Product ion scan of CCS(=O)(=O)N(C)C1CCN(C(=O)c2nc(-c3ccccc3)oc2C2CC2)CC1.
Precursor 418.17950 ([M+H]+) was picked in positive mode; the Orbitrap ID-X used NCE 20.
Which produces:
(212.07114,0.04)
(230.08142,0.69)
(241.09737,0.10)
(295.14468,1.00)
(418.17981,0.21)
